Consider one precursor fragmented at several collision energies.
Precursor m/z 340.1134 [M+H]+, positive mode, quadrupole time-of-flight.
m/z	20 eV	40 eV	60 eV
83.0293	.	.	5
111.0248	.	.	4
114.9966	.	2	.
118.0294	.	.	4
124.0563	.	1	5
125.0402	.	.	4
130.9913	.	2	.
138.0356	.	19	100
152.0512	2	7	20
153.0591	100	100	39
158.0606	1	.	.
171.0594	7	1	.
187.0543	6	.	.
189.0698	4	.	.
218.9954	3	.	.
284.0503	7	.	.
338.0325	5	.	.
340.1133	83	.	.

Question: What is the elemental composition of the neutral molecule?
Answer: C15H18FN3O3S
Question: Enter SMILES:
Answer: CCC(C)n1cnc(S(=O)(=O)N2CCOc3cccc(F)c32)c1
